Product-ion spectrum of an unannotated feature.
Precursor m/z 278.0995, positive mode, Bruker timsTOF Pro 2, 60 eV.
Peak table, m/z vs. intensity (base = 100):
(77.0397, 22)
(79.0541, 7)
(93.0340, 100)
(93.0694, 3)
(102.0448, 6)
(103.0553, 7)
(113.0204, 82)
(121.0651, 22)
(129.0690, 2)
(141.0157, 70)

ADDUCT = [M+H-CH3OH]+
FORMULA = C16H17F2NO3
SMILES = COC(=O)C1C2CCC(C2)C1NC(=O)c1c(F)cccc1F
